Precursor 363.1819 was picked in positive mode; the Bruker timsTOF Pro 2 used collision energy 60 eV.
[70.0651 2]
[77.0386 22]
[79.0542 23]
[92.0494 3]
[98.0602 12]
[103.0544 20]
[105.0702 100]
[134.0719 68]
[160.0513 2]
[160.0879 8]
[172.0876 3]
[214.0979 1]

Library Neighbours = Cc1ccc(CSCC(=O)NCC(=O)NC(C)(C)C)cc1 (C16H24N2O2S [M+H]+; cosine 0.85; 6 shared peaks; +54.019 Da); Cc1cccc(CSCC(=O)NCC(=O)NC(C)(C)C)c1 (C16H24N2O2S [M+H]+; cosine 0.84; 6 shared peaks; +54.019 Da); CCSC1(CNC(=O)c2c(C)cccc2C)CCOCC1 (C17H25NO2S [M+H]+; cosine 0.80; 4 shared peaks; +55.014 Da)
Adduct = [M+H]+
Neutral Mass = 362.1743
Formula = C21H22N4O2
Fragments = 160.0879 C9H10N3+; 134.0719 C7H8N3+; 105.0702 C8H9+; 103.0544 C8H7+; 98.0602 C5H8NO+; 79.0542 C6H7+; 77.0386 C6H5+
Rdbe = 13
Smiles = CC(c1ccccc1)n1c(NC(=O)C2CCCC(=O)N2)nc2ccccc21
